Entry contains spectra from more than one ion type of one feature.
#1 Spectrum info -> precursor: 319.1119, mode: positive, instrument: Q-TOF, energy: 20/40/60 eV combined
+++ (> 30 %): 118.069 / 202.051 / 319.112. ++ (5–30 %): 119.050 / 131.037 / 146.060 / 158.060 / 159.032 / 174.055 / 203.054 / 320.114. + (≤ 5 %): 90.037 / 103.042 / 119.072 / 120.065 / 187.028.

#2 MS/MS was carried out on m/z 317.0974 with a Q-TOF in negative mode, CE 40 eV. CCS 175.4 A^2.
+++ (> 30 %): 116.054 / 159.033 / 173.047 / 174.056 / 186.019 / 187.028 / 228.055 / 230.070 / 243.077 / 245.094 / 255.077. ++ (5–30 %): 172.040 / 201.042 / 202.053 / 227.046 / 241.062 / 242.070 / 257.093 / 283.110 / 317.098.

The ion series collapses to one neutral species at 318.1046 from 319.1119 as [M+H]+; 318.1047 from 317.0974 as [M-H]-.
Formula: C16H18N2O3S
Fragments: from the [M+H]+ precursor, 202.051 C11H8NO3+; 159.032 C9H5NO2+; 146.060 C9H8NO+; 131.037 C8H5NO+; 118.069 C5H12NS+
Smiles: COc1ccc2c(O)c(C(=O)N3CCCSCC3)cnc2c1
